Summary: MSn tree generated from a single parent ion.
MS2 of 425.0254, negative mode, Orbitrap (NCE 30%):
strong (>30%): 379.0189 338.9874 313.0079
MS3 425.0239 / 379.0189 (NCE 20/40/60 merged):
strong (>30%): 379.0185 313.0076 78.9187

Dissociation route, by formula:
C19H14BrN4O3-, minus CH2O2 gives C18H12BrN4O-
adduct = [M+HCOO]-
formula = C18H13BrN4O
smiles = C(C)#CC(=O)Nc1ccc2ncnc(Nc3cccc(Br)c3)c2c1
